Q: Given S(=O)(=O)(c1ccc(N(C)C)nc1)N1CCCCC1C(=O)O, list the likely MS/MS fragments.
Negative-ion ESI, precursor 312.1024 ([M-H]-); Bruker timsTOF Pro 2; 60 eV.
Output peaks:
(76.019, 18),
(121.078, 100),
(185.041, 5)
Ion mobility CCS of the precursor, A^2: 177.3
